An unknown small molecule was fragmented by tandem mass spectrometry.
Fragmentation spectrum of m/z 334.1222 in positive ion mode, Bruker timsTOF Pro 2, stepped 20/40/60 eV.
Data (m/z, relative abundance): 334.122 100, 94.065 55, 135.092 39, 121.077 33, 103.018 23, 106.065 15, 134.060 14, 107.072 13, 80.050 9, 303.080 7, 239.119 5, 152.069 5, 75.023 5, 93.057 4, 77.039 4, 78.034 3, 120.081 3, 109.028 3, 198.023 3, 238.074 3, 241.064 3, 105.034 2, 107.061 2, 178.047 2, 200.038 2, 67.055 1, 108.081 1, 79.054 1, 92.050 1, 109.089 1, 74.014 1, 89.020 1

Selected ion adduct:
[M+H]+
What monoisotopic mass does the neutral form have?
333.1147
Proposed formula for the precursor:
C16H20N3O3S+
Main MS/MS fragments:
135.092 C8H11N2+, 121.077 C7H9N2+, 106.065 C7H8N+, 103.018 C7H3O+, 94.065 C6H8N+
How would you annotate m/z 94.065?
C6H8N+
Loss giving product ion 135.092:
C8H9NO3S
Hallmark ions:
77.039 = phenyl
What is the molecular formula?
C16H19N3O3S
Sum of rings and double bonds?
9
Structural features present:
amide; sulfonamide; benzene ring
Structure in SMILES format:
CNC(=O)c1ccc(S(=O)(=O)N2CCn3cccc3C2C)cc1
